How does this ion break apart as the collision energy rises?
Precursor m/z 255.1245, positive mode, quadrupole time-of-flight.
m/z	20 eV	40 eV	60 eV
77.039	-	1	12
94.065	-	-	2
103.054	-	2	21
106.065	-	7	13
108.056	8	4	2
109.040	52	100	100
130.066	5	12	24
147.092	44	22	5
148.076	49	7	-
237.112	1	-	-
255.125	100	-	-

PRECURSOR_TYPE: [M+H]+
Key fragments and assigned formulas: 147.092 C9H11N2+, 103.054 C8H7+, 77.039 C6H5+
Formula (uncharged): C14H14N4O
Output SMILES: Cc1cc(-c2nc(CCc3ccccc3)no2)n[nH]1
